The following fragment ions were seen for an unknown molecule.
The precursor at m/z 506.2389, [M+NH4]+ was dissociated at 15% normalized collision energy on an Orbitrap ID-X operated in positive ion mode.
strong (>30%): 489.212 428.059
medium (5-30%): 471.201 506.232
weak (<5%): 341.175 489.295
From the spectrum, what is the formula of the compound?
C26H32O9
Name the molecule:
Terretonin
In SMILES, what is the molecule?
C=C1CC2(O)C3(C)CCC(=O)C(C)(C)C3=C(O)C(=O)C2(C)C2C(=O)OC(C)(C(=O)OC)C(=O)C12C
Occurrence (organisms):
Aspergillus terreus
